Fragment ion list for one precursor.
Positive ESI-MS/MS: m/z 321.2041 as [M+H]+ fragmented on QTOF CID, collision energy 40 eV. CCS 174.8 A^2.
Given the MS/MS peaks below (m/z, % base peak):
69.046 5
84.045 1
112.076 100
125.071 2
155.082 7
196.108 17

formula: C15H24N6O2
smiles: Cc1noc(C2C(C)OCCN2Cc2ncnn2CC(C)C)n1
